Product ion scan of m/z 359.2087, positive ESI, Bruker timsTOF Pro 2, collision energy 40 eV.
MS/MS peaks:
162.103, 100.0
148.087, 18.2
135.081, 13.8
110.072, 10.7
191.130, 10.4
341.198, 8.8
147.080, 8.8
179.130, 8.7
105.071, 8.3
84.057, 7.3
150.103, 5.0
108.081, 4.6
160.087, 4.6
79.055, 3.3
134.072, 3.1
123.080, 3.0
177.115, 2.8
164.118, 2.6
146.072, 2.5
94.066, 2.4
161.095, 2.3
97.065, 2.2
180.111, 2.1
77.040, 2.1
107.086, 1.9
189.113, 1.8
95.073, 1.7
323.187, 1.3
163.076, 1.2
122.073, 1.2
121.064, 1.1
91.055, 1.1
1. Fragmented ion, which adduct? [M+H]+
2. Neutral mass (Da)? 358.2005
3. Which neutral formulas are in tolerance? C19H26N4O3 (+2.6 ppm), C13H28F2N4O5 (-3.8 ppm), C10H31N8O2PS (-3.9 ppm), C12H31N4O6P (+9.2 ppm); 43 CHNOPSFCl formulas within 10 ppm
4. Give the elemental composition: C19H26N4O3
5. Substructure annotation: amide; alcohol; benzene ring
6. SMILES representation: Cc1cc(C)cc(OCC(=O)NCC2CC(c3nncn3C)CC2O)c1
